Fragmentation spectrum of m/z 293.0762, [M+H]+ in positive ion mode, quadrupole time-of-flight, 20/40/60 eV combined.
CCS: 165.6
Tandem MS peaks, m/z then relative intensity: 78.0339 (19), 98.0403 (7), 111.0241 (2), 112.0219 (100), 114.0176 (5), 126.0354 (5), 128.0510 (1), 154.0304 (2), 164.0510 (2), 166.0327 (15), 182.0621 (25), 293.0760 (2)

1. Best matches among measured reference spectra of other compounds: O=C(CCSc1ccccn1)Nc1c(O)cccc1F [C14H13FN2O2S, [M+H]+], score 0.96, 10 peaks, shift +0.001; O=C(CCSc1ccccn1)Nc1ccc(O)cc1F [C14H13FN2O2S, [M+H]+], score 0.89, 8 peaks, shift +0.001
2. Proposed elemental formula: C14H13FN2O2S
3. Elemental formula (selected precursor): C14H14FN2O2S+
4. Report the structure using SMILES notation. c1ccc(SCCC(=O)Nc2cc(F)ccc2O)nc1
5. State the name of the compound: N-(5-fluoro-2-hydroxyphenyl)-3-(pyridin-2-ylsulfanyl)propanamide
